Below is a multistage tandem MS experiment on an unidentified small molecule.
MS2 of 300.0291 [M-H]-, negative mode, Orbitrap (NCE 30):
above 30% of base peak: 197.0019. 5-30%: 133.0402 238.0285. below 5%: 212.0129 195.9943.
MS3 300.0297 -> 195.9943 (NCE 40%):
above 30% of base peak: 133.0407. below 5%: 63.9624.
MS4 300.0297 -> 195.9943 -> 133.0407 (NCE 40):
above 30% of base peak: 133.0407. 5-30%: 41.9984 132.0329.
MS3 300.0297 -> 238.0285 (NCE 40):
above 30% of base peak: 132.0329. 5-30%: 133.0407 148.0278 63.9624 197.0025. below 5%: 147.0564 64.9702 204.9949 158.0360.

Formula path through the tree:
C10H10N3O6S- -(C3H6NO3)-> C7H4N2O3S-
C10H10N3O6S- -(CH2O3)-> C9H8N3O3S-
Elemental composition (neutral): C10H11N3O6S. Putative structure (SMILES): O=C(O)C(CO)NS(=O)(=O)c1ccc2[nH]c(=O)[nH]c2c1.
